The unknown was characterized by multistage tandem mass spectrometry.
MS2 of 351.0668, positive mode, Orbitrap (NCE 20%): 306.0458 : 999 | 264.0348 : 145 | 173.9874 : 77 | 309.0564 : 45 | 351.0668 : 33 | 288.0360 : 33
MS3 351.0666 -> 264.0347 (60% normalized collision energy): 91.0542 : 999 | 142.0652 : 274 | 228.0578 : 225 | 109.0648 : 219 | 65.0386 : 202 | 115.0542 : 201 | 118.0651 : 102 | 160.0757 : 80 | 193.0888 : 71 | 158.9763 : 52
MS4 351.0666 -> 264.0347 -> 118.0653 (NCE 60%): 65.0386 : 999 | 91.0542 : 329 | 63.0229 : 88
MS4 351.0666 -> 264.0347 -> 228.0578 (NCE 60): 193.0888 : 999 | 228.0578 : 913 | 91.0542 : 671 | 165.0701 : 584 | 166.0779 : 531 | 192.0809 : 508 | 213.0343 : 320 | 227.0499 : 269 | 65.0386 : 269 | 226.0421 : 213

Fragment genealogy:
C17H17Cl2N2O2+ -(C3H5NO2)-> C14H12Cl2N+ -(C6H4Cl2)-> C8H8N+
C17H17Cl2N2O2+ -(C3H5NO2)-> C14H12Cl2N+ -(ClH)-> C14H11ClN+
Ion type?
[M+H]+
Provide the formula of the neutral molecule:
C17H16Cl2N2O2
State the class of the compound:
Organooxygen compounds / Carbonyl compounds
What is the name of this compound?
loviride
Which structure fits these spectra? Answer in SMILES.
CC(=O)c1ccc(C)cc1NC(C(N)=O)c1c(Cl)cccc1Cl
